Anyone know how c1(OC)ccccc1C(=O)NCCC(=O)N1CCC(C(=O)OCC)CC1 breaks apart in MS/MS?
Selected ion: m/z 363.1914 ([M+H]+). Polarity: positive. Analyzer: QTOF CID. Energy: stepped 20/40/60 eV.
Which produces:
strong (>30%): 135.045 [C8H7O2+] 206.082 [C11H12NO3+]
medium (5-30%): 77.039 [C6H5+] 158.118 [C8H16NO2+] 363.193 [C19H27N2O5+]
weak (<5%): 92.026 [C6H4O+] 112.076 [C6H10NO+] 164.071 [C9H10NO2+] 212.129 [C11H18NO3+]
